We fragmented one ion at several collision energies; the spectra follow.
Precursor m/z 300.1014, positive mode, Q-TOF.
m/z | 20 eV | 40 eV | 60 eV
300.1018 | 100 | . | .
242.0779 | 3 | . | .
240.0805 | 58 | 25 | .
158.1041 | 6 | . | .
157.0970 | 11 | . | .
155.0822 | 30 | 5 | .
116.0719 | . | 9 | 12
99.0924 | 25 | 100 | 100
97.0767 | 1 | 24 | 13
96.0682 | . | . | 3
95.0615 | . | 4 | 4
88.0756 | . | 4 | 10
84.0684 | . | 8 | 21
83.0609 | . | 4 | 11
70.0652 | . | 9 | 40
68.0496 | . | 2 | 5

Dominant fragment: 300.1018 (C12H18N3O4S+) at low energy, 99.0924 (C5H11N2+) at high energy.
ADDUCT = [M+H]+
FORMULA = C12H17N3O4S
SMILES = COC(=O)CN1CCN(S(=O)(=O)c2cccnc2)CC1
NAME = methyl 2-[4-(pyridine-3-sulfonyl)piperazin-1-yl]acetate
